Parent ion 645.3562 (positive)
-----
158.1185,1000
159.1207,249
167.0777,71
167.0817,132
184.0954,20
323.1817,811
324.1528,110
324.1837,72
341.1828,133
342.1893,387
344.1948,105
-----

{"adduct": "[2M+H]+", "formula": "C14H22N6O3", "smiles": "O=C(NCc1nnnn1C1CC1)N1CCOC(C2CCCO2)C1", "instrument": "Bruker timsTOF Pro 2", "collision_energy": "40 eV", "ccs": "242.7"}
